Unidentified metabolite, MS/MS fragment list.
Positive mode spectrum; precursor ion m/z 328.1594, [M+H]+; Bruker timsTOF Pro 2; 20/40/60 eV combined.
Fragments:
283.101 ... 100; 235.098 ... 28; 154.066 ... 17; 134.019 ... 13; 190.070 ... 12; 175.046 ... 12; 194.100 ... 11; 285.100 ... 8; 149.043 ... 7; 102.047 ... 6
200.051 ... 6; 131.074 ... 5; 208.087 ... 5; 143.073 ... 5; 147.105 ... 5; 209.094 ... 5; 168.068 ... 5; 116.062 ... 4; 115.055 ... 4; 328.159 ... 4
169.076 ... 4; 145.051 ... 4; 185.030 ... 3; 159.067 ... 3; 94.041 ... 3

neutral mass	327.1518
precursor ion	C17H22N5S+
fragments	283.101 C15H15N4S+; 235.098 C14H11N4+; 194.100 C11H16NS+; 190.070 C11H12NS+; 175.046 C10H9NS+; 149.043 C9H9S+; 134.019 C8H6S+; 131.074 C9H9N+
neutral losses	C2H7N (dimethylamine or ethylamine) to 283.101
formula	C17H21N5S
rdbe	10
groups	tertiary amine, aniline nitrogen, thioether, benzene ring, pyrazole, pyrimidine
smiles	n1ccc(NCC(c2ccc(SC)cc2)N(C)C)n2nccc12
